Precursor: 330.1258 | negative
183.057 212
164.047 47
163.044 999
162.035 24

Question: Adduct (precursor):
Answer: [M-H]-
Question: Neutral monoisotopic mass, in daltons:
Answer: 331.1332
Question: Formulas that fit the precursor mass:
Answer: C14H23Cl2N5 (+0.1 ppm), C17H18FN3O3 (-0.4 ppm), C14H25ClF3NS (-5.3 ppm); 55 CHNOPSFCl formulas within 10 ppm
Question: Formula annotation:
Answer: C17H18FN3O3
Question: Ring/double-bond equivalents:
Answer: 10
Question: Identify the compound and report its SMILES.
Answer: C1(c2nnc(COc3ccc4[nH]c(C)cc4c3F)o2)CCCOC1
Question: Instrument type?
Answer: Bruker timsTOF Pro 2
Question: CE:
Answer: 40 eV
Question: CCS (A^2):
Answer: 168.3
